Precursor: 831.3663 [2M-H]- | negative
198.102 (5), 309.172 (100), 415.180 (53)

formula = C21H28N4O3S
groups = amide; sulfonamide; benzene ring; piperidine; pyrazole
smiles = CCCS(=O)(=O)N1CCCC(C(=O)Nc2c3c(nn2-c2ccccc2)CCC3)C1
instrument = Bruker timsTOF Pro 2
collision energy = 60 eV
ccs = 274.3
